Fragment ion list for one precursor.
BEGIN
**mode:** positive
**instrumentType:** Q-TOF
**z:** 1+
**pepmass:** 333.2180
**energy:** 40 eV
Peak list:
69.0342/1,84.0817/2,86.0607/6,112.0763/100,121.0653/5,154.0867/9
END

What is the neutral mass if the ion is [M+H]+? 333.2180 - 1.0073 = 332.2107 Da.
With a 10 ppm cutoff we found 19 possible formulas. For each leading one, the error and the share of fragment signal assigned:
C12H28N8OS +0.1 ppm, 100%
C19H28N2O3 +2.2 ppm, 100%
C13H29N6O2P +5.3 ppm, 100%
Candidate C19H28N2O3 preferred (+2.2 ppm, RDBE 7); candidates such as C12H28N8OS achieve the same coverage only with more heteroatom kinds.
So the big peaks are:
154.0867 C8H12NO2+, loss of C11H17NO
121.0653 C8H9O+, loss of C11H20N2O2
112.0763 C6H10NO+, loss of C13H19NO2
86.0607 C4H8NO+, loss of C15H21NO2
Result: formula C19H28N2O3, SMILES c1(OC(C)C)ccc(CCNC(=O)CC(C)N2CCCC2=O)cc1
